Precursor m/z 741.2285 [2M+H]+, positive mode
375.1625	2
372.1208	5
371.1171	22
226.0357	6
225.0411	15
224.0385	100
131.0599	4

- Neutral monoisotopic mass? 370.1100
- Molecular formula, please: C18H18N4O3S
- Which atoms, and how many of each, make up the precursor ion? C36H37N8O6S2+
- Interpreted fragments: 371.1171 C18H19N4O3S+, 131.0599 C8H7N2+
- Functional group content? amide, aniline nitrogen, sulfonamide, benzene ring, imidazole
- Give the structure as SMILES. O=C(NCc1nc2ccccc2[nH]1)c1ccc(N2CCCS2(=O)=O)cc1
- Instrument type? Bruker timsTOF Pro 2
- Which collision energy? 60 eV
- CCS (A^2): 252.2
